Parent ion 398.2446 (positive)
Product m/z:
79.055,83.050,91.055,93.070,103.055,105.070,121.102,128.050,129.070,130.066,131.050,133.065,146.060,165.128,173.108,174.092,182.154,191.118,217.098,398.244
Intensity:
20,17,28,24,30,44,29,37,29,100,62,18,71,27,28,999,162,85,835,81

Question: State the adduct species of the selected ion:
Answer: [M+H]+
Question: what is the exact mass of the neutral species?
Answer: 397.2365
Question: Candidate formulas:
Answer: C18H34F3N3OS (-0.4 ppm), C23H31N3O3 (+2.0 ppm), C20H38ClF2NS (-2.1 ppm), C16H28FN9O2 (+5.9 ppm), C20H41Cl2NS (+9.2 ppm); 49 CHNOPSFCl formulas within 10 ppm
Question: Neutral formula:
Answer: C23H31N3O3
Question: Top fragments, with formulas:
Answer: 217.098 C12H13N2O2+; 191.118 C11H15N2O+; 182.154 C11H20NO+; 174.092 C11H12NO+; 146.060 C9H8NO+; 131.050 C9H7O+; 130.066 C9H8N+; 105.070 C8H9+
Question: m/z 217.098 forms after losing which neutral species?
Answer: C11H19NO
Question: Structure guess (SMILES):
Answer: O=C1c2ccccc2CCN1CCNC(=O)N1CC2(CCC2)C1C1CCOCC1
Question: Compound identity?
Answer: 1-(oxan-4-yl)-N-[2-(1-oxo-1,2,3,4-tetrahydroisoquinolin-2-yl)ethyl]-2-azaspiro[3.3]heptane-2-carboxamide
Question: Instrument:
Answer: Bruker timsTOF Pro 2
Question: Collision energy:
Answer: stepped 20/40/60 eV
Question: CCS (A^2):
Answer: 201.7
